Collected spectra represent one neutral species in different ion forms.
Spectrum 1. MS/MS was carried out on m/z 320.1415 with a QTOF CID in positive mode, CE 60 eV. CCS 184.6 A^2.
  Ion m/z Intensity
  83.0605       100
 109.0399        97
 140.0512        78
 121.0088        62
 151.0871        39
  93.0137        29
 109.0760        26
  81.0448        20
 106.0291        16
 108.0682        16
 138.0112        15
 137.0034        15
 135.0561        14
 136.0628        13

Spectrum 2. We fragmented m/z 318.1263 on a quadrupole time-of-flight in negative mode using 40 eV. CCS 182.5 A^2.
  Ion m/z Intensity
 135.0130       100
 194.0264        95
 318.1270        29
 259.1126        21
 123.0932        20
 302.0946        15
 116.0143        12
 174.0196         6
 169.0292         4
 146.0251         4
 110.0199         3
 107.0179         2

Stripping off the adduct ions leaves 319.1342 from 320.1415 as [M+H]+; 319.1336 from 318.1263 as [M-H]-.
formula: C16H18FN3O3
fragments: from the [M+H]+ precursor, 151.0871 C8H11N2O+, 140.0512 C7H7FNO+, 121.0088 C7H2FO+, 109.0399 C5H5N2O+, 83.0605 C4H7N2+
smiles: COC(=O)c1ccc(NC(=O)c2cc(C(C)C)nn2C)cc1F
